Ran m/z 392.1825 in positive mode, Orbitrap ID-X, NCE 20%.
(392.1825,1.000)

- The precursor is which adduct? [M+H]+
- Monoisotopic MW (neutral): 391.1757
- Candidate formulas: C12H25N9O4S (+0.5 ppm), C20H21N7O2 (-1.1 ppm), C19H25N3O6 (+2.3 ppm), C17H27F6NS (-4.1 ppm), C11H30ClN7O4S (-4.2 ppm); 52 CHNOPSFCl formulas within 5 ppm
- Proposed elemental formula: C20H21N7O2
